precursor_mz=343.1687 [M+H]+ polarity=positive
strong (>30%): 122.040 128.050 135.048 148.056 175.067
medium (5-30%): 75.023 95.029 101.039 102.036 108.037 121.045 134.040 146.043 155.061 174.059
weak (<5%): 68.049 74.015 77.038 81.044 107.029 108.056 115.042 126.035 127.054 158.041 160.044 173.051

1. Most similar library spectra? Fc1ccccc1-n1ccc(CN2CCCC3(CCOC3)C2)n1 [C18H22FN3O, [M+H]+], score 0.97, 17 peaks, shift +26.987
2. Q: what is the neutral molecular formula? C17H19FN6O
3. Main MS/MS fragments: 175.067 C10H8FN2+; 128.050 C9H6N+; 95.029 C6H4F+
4. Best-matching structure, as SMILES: COC1CC(c2ncn[nH]2)N(Cc2ccn(-c3ccccc3F)n2)C1
5. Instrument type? Bruker timsTOF Pro 2
6. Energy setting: 60 eV
7. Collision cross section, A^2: 179.7
